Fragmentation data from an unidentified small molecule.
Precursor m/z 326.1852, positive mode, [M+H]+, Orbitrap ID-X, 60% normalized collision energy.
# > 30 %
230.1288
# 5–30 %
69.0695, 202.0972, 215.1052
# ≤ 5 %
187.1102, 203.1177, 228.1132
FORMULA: C19H23N3O2
SMILES: COc1cccc(-c2cn3c(n2)N(C(=O)C2CCCC2)CCC3)c1
NAME: 8-CYCLOPENTANECARBONYL-2-(3-METHOXYPHENYL)-5H,6H,7H,8H-IMIDAZO[1,2-A]PYRIMIDINE
